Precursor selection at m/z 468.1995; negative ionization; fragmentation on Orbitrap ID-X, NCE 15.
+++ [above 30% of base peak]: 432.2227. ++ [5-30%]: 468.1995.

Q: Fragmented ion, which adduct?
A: [M+Cl]-
Q: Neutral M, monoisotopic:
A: 433.2300
Q: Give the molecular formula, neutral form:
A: C25H31N5S
Q: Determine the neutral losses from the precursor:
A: ClH (hydrogen chloride) to 432.2227
Q: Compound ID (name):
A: 3-[4-METHYL-2-(4-METHYLPIPERAZIN-1-YL)QUINOLIN-6-YL]-1-[2-(3-METHYLPHENYL)ETHYL]THIOUREA
Q: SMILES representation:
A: Cc1cccc(CCNC(=S)Nc2ccc3nc(N4CCN(C)CC4)cc(C)c3c2)c1
